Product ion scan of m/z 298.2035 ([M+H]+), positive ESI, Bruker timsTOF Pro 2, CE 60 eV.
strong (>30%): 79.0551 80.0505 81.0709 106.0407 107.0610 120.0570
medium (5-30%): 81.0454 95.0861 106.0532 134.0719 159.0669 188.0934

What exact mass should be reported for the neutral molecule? 297.1953
Possible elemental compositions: C17H23N5 (+3.0 ppm), C13H28FNO5 (+3.6 ppm), C12H29FN3O2P (-6.5 ppm), C16H27NO4 (+7.5 ppm), C14H29F2NOS (+8.2 ppm); 11 CHNOPSFCl formulas within 10 ppm
Anyone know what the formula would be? C17H23N5
Give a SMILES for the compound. Cc1nccn1-c1cncc(N2CCC3(CCCC3)CC2)n1
